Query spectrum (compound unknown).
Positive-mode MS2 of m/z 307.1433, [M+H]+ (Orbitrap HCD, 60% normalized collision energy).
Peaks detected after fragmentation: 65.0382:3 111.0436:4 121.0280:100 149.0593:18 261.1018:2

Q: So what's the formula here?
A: C19H18N2O2
Q: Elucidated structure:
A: CCOc1ccc(C(=O)Nc2cccc3ccc(C)nc23)cc1
Q: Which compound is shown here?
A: 4-ethoxy-N-(2-methylquinolin-8-yl)benzamide
